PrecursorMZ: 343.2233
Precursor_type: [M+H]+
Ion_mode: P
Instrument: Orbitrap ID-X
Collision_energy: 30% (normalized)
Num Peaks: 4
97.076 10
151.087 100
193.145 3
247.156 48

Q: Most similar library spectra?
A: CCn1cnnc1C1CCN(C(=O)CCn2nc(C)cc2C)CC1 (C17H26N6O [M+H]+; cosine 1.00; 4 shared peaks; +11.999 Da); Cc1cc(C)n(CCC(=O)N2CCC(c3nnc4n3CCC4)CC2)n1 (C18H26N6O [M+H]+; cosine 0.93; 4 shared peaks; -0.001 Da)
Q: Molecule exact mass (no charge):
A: 342.2168
Q: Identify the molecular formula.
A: C18H26N6O
Q: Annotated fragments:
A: 247.156 C13H19N4O+; 151.087 C8H11N2O+; 97.076 C5H9N2+
Q: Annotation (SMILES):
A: Cc1cc(C)n(CCC(=O)N2CCCC(c3n[nH]c(C4CC4)n3)C2)n1
Q: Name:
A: 1-[3-(5-CYCLOPROPYL-4H-1,2,4-TRIAZOL-3-YL)PIPERIDIN-1-YL]-3-(3,5-DIMETHYL-1H-PYRAZOL-1-YL)PROPAN-1-ONE
